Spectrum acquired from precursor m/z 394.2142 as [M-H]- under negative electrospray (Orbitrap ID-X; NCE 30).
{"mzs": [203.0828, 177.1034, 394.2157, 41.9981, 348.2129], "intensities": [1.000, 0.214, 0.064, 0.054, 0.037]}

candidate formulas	C17H35Cl2N5O (-1.0 ppm), C23H29N3O3 (+1.5 ppm), C21H34NO4P (-2.7 ppm), C11H29F4N9S (+3.0 ppm), C18H38ClN3S2 (+4.8 ppm); 29 CHNOPSFCl formulas within 5 ppm
formula	C23H29N3O3
fragments	203.0828 C11H11N2O2-; 177.1034 C10H13N2O-; 41.9981 CNO-
smiles	CC(NC(=O)C(c1ccccc1)N1CCC(O)CC1)C(=O)NCc1ccccc1
